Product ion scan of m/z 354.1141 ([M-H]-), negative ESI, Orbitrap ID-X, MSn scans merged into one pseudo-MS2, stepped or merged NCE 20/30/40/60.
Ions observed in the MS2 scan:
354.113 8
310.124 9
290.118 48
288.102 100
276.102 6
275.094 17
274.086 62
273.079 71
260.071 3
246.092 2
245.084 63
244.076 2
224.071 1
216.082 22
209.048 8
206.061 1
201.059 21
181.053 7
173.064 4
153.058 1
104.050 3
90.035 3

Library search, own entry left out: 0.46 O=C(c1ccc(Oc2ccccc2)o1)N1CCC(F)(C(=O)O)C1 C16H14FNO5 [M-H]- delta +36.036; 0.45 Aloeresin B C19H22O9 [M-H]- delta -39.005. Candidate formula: C20H18FNO4. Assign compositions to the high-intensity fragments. 288.102 C19H14NO2-; 274.086 C18H12NO2-; 273.079 C18H11NO2-. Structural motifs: carboxylic acid, amide, methoxy, benzene ring, aryl fluoride. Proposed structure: COc1cccc(-c2ccc(NC(=O)C3=C(C(=O)O)CCC3)c(F)c2)c1. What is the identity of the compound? Vidofludimus.
